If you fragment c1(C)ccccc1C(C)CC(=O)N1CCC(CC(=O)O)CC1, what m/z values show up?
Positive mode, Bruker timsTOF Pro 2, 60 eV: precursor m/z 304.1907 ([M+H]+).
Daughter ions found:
strong (>30%): 82.066 [C5H8N+] 91.055 [C7H7+] 117.070 [C9H9+] 119.086 [C9H11+]
medium (5-30%): 77.039 [C6H5+] 79.055 [C6H7+] 103.055 [C8H7+] 104.062 [C8H8+]
